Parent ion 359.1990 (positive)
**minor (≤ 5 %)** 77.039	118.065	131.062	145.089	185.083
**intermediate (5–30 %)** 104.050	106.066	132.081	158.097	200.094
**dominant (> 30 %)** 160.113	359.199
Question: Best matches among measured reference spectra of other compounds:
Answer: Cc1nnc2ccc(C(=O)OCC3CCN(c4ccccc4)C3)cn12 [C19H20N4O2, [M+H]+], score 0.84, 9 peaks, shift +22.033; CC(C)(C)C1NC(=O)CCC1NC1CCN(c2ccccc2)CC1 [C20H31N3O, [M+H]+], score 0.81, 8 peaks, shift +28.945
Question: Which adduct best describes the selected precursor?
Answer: [M+H]+
Question: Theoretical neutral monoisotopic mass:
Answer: 358.1906
Question: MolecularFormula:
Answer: C21H22N6
Question: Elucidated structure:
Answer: Cc1nnc2c3ccccc3c(NC3CCN(c4ccccc4)CC3)nn12
Question: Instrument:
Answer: Bruker timsTOF Pro 2
Question: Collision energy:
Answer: stepped 20/40/60 eV
Question: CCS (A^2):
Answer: 192.6
